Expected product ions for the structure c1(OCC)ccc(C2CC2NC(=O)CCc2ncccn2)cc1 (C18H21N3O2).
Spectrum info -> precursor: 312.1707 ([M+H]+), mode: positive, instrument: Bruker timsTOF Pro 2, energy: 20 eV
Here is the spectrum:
107.061: 0.056 [C6H7N2+]; 133.066: 0.043 [C9H9O+]; 135.056: 1.000 [C7H7N2O+]; 161.097: 0.110 [C11H13O+]; 312.171: 0.041 [C18H22N3O2+]
